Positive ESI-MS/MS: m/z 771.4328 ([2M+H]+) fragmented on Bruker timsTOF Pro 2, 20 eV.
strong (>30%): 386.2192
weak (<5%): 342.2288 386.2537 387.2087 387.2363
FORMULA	C20H27N5O3
FRAGMENTS	386.2192 C20H28N5O3+
SMILES	CCCC(=O)N1CCC(c2n[nH]c(CNC(=O)OCc3ccccc3)n2)CC1
